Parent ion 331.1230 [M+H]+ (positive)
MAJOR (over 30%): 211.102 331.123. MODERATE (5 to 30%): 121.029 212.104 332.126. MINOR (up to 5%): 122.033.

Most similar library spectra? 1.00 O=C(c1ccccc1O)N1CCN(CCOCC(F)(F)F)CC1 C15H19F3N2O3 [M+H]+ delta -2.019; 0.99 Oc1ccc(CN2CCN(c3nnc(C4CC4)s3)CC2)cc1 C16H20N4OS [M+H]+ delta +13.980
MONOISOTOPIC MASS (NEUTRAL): 330.1150
Possible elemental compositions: C16H18N4O2S (+2.0 ppm), C14H25Cl2FO3 (-2.3 ppm), C15H23ClN2O2S (-3.5 ppm), C18H16F2N2O2 (-6.8 ppm), C13H20Cl2N6 (+9.3 ppm); 67 CHNOPSFCl formulas within 10 ppm
Formula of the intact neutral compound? C16H18N4O2S
Write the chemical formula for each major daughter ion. 211.102 C9H15N4S+; 121.029 C7H5O2+
Determine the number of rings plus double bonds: 10
Notes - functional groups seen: amide; phenol; benzene ring; piperazine
Identify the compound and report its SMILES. c1cc(C(=O)N2CCN(c3nnc(C4CC4)s3)CC2)ccc1O
Instrument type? Bruker timsTOF Pro 2
Collision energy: 20 eV
Collision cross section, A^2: 178.8
